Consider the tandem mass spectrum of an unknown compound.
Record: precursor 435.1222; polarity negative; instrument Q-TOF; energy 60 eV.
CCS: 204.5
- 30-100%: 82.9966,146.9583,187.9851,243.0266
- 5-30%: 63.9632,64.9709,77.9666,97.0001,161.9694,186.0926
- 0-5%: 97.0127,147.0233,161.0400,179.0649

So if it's [M-H]-, the molecule itself is 435.1222 + 1.0073 = 436.1295 Da.
Filtering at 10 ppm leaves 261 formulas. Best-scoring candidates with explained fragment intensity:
C12H19F2N10O4P -0.4 ppm, 95%
C12H27F2N6O3PS2 +0.7 ppm, 100%
C13H19ClF2N10O3 -0.8 ppm, 95%
C15H24F4N2O6S +0.8 ppm, 96%
C21H25FN2O3S2 +0.9 ppm, 100%
Coverage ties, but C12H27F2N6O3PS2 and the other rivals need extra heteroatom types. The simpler C21H25FN2O3S2 is right (+0.9 ppm; RDBE 10).
Sub-formulas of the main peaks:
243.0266 C9H11N2O2S2-, loss of C12H13FO
187.9851 C6H6NO2S2-, loss of C15H18FNO
186.0926 C12H12NO-, loss of C9H12FNO2S2
161.9694 C4H4NO2S2-, loss of C17H20FNO
146.9583 C4H3O2S2-, loss of C17H21FN2O
82.9966 C4H3S-, loss of C17H21FN2O3S
77.9666 NO2S-, loss of C21H24FNOS
64.9709 HO2S-, loss of C21H23FN2OS
63.9632 O2S-, loss of C21H24FN2OS
Substructures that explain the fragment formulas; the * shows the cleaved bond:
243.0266 *N1CCC(NS(=O)(=O)c2cccs2)CC1
161.9694 *NS(=O)(=O)c1cccs1
146.9583 *S(=O)(=O)c1cccs1
82.9966 *c1cccs1
Name: N-{1-[1-(2-fluorophenyl)cyclopentanecarbonyl]piperidin-4-yl}thiophene-2-sulfonamide; Formula: C21H25FN2O3S2; SMILES: O=C(N1CCC(NS(=O)(=O)c2cccs2)CC1)C1(c2ccccc2F)CCCC1
Be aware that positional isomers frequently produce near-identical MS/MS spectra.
